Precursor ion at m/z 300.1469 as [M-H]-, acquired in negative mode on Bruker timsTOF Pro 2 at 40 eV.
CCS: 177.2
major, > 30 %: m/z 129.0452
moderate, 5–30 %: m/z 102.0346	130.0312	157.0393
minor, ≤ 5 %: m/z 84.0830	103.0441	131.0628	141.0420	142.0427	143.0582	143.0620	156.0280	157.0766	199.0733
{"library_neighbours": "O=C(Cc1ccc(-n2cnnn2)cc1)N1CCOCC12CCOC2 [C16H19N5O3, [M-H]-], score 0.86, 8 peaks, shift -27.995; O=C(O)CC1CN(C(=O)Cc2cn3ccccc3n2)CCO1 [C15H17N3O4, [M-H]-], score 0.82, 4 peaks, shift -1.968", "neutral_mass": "301.1539", "candidate_formulas": "C7H21ClFN9O (0.0 ppm), C15H19N5O2 (+1.0 ppm), C10H20ClN9 (+3.8 ppm), C11H25ClFN3O3 (-8.9 ppm); 23 CHNOPSFCl formulas within 10 ppm", "formula": "C15H19N5O2", "smiles": "CC1CCOCCN1C(=O)Cc1ccc(-n2cnnn2)cc1", "name": "1-(5-methyl-1,4-oxazepan-4-yl)-2-[4-(1H-1,2,3,4-tetrazol-1-yl)phenyl]ethan-1-one"}
